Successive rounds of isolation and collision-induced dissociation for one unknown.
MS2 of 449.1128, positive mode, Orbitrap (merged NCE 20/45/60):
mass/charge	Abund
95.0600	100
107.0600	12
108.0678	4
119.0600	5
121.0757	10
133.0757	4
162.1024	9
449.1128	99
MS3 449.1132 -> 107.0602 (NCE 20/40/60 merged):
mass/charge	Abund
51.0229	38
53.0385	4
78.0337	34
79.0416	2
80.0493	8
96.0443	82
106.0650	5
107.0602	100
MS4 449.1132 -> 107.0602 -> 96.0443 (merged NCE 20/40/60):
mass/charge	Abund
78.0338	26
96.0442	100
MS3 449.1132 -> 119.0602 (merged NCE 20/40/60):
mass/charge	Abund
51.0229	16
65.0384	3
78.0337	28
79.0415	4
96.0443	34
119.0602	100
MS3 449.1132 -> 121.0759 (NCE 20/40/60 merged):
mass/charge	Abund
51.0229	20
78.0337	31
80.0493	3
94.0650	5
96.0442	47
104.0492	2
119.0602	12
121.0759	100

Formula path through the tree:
C20H25N4O2S3+ -(C14H18N2O2S3)-> C6H7N2+
C20H25N4O2S3+ -(C13H18N2O2S3)-> C7H7N2+
C20H25N4O2S3+ -(C13H16N2O2S3)-> C7H9N2+
1. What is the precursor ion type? [M+H]+
2. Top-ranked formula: C20H24N4O2S3
3. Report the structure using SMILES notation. CC(C)(C)c1csc(-c2csc(S(=O)(=O)N3CCN(c4ccccn4)CC3)c2)n1
4. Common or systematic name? 1-{[4-(4-TERT-BUTYL-1,3-THIAZOL-2-YL)THIOPHEN-2-YL]SULFONYL}-4-(PYRIDIN-2-YL)PIPERAZINE
